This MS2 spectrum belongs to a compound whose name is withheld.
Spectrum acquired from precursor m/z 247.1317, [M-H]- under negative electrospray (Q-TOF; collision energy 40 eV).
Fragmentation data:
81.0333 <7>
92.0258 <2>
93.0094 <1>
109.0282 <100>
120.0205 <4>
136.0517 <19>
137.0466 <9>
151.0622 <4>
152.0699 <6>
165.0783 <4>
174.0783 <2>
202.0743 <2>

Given [M-H]-, one obtains M = 247.1317 + 1.0073 = 248.1390 Da.
The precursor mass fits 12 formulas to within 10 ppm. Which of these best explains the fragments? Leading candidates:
C11H16N6O +1.7 ppm, 97%
C8H17FN6O2 -2.9 ppm, 72%
C11H24N2S2 +3.6 ppm, 12%
C9H21N4O2P -5.0 ppm, 88%
C10H21ClN4O -5.7 ppm, 69%
Fragment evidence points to C11H16N6O; deviation +1.7 ppm, 7 rings plus double bonds.
The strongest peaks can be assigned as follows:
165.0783 C7H9N4O-, loss of C4H6N2
152.0699 C6H8N4O-, loss of C5H7N2
151.0622 C6H7N4O-, loss of C5H8N2
137.0466 C5H5N4O-, loss of C6H10N2
136.0517 C6H6N3O-, loss of C5H9N3
120.0205 C5H2N3O-, loss of C6H13N3
Suggested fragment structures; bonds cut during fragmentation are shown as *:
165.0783 *CNc1[nH]ncc1C(=O)N(C)C
152.0699 *Nc1[nH]ncc1C(=O)N(C)C
151.0622 *Nc1[nH]ncc1C(=O)N(C)C
136.0517 *c1[nH]ncc1C(=O)N(C)C
Record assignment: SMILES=CN(C)C(=O)c1cn[nH]c1NCc1ccnn1C; formula=C11H16N6O
